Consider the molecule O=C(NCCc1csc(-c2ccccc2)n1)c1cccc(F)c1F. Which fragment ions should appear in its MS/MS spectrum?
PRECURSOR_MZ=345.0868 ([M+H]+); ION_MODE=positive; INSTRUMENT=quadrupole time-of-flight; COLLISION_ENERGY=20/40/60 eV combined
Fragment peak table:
> 30 %: 345.0871 [C18H15F2N2OS+] 188.0536 141.0153 [C7H3F2O+] 85.0109
5–30 %: 113.0201 [C6H3F2+] 104.0498 190.0507
≤ 5 %: 176.0532 [C10H10NS+] 87.0065
